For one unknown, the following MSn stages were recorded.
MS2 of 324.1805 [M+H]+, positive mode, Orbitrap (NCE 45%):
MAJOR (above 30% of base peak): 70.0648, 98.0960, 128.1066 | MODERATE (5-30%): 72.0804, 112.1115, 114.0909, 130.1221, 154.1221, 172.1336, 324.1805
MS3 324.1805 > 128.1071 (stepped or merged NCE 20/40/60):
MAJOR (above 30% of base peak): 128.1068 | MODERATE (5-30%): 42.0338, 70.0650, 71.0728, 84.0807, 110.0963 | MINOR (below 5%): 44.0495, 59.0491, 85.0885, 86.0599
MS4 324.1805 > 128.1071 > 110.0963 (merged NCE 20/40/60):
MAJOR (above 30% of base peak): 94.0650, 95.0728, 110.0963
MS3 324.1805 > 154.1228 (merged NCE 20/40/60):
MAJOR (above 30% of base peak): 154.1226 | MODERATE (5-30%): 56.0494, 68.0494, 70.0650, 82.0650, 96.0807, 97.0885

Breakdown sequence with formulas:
C17H26NO5+ -(C10H12O4)-> C7H14NO+ -(H2O)-> C7H12N+
C17H26NO5+ -(C8H10O4)-> C9H16NO+
Formula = C17H25NO5
Smiles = c1cc(OCC(O)CN2CC(C)OC(C)C2)ccc1C(=O)OC
